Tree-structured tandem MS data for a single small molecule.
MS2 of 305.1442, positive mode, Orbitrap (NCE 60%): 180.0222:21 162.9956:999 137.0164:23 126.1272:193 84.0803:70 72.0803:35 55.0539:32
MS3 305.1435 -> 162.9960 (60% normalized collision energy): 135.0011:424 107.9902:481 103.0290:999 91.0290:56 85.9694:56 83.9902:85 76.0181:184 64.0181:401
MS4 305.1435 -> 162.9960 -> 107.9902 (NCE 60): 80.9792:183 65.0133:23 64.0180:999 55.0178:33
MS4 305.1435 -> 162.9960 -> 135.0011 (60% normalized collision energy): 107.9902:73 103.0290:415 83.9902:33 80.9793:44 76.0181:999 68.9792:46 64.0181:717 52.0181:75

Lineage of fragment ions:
C15H21N4OS+ -(C8H18N2)-> C7H3N2OS+ -(C2HNO)-> C5H2NS+
C15H21N4OS+ -(C8H18N2)-> C7H3N2OS+ -(CO)-> C6H3N2S+
{"adduct": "[M+H]+", "formula": "C15H20N4OS", "smiles": "C(CCCNC(=O)c1ccc2nsnc2c1)N1CCCC1"}
